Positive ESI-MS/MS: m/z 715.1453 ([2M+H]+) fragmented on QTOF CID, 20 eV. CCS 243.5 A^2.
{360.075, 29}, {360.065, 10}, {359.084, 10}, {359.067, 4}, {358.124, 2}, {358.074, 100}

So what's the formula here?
C18H13ClFN3O2
Composition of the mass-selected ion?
C36H27Cl2F2N6O4+
